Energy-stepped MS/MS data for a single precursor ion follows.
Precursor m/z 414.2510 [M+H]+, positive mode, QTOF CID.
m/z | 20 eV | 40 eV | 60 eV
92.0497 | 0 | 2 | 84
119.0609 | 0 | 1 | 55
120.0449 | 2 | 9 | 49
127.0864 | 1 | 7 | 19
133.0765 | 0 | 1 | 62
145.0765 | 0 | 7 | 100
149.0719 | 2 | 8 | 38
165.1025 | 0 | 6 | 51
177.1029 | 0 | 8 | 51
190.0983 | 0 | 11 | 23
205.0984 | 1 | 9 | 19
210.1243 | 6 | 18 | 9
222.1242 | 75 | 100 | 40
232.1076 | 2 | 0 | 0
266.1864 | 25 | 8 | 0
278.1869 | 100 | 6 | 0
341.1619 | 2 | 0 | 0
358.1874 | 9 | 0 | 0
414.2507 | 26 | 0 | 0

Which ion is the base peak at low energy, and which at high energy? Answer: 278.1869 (C15H24N3O2+) and 145.0765 (C9H9N2+), respectively.
Determine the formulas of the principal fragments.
278.1869 C15H24N3O2+; 266.1864 C14H24N3O2+; 222.1242 C11H16N3O2+; 210.1243 C10H16N3O2+; 205.0984 C11H13N2O2+; 190.0983 C10H12N3O+; 177.1029 C10H13N2O+; 165.1025 C9H13N2O+
Elemental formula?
C22H31N5O3
Proposed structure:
COCCn1cc(C2C(CNC(=O)c3cncc(C)c3)CC(=O)N2C(C)(C)C)cn1
